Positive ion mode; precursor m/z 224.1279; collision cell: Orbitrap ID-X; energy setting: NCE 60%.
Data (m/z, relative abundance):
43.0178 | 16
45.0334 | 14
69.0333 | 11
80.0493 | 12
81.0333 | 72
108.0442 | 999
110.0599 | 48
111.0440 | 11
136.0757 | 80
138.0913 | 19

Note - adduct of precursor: [M+H]+. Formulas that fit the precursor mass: C10H19F2NS (0.0 ppm), C12H17NO3 (-1.0 ppm), C7H18ClN5O (+2.8 ppm), C6H18N5O2P (+3.6 ppm). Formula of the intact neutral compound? C12H17NO3. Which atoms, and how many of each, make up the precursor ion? C12H18NO3+. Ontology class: Benzenoids > Benzene and substituted derivatives > Anilides. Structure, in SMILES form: CCOc1ccc(NC(=O)CC(C)O)cc1. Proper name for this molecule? Bucetin.
